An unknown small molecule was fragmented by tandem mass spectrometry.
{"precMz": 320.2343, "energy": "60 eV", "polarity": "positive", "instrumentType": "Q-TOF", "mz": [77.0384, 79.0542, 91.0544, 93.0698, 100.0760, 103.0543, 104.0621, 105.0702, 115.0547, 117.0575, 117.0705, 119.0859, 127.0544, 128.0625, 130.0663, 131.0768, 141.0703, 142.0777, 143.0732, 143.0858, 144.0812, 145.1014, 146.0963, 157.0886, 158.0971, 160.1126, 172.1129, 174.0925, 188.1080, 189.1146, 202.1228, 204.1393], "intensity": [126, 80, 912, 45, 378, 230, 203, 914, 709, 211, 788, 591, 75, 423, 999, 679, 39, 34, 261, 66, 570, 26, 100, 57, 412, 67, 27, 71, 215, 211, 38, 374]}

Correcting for [M+H]+, the parent compound comes out at 320.2343 - 1.0073 = 319.2270 Da.
We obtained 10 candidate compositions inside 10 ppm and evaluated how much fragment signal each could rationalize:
C15H30FN3O3 -0.3 ppm, 17%
C18H29N3O2 +3.3 ppm, 92%
C11H26FN9O +8.1 ppm, 36%
C23H29N -9.3 ppm, 80%
In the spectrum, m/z 100.0760 is attributed to C5H10NO+ from C18H29N3O2, which C23H29N cannot reproduce.
Looks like C18H29N3O2 is the answer: fragments fit, +3.3 ppm, RDBE 6.
Breaking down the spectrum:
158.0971 C11H12N+, loss of C7H18N2O2
144.0812 C10H10N+, loss of C8H20N2O2
130.0663 C9H8N+, loss of C9H22N2O2
128.0625 C10H8+, loss of C8H22N3O2
119.0859 C9H11+, loss of C9H19N3O2
117.0705 C9H9+, loss of C9H21N3O2
115.0547 C9H7+, loss of C9H23N3O2
105.0702 C8H9+, loss of C10H21N3O2
91.0544 C7H7+, loss of C11H23N3O2; benzyl/tropylium
Candidate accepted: Cc1ccccc1C(CN1CCOCC1)NCC(=O)NC(C)C, C18H29N3O2.
